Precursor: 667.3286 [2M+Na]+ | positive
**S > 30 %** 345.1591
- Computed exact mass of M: 322.1693
- Empirical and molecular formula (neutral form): C17H23FN2O3
- MS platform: Bruker timsTOF Pro 2
- Energy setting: 20 eV
- Collision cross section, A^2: 244.4
